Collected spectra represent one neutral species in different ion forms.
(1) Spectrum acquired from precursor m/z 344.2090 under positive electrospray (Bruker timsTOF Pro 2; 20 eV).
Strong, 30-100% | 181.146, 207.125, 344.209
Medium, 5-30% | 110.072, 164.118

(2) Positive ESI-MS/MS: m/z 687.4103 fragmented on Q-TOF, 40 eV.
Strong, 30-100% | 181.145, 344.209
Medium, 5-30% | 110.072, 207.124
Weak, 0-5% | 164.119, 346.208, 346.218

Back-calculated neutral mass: 343.2017 from 344.2090 as [M+H]+; 343.2015 from 687.4103 as [2M+H]+.
- Deduce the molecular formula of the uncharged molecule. C18H25N5O2
- Which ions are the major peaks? from the [2M+H]+ precursor, 344.209 C18H26N5O2+; 207.124 C10H15N4O+; 181.145 C9H17N4+; 110.072 C5H8N3+
- Common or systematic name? 3-(2-methyl-1-{5H,6H,7H-pyrrolo[2,1-c][1,2,4]triazol-3-yl}propyl)-1-(2-phenoxyethyl)urea
- Which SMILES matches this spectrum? CC(C)C(NC(=O)NCCOc1ccccc1)c1nnc2n1CCC2
